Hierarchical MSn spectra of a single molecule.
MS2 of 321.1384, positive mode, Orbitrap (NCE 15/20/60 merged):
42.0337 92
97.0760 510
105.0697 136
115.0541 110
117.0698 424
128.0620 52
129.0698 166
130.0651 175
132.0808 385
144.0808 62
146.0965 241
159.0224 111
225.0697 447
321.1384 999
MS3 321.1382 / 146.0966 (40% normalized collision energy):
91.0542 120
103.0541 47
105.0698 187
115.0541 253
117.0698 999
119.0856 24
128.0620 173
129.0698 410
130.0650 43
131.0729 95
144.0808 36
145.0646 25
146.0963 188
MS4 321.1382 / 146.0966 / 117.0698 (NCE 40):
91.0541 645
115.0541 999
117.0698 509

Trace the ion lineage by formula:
C15H21N4O2S+, minus C5H9N3O2S gives C10H12N+, minus CH3N gives C9H9+
ADDUCT: [M+H]+
FORMULA: C15H20N4O2S
SMILES: Cc1nn(C)cc1S(=O)(=O)NCC1Cc2ccccc2CN1
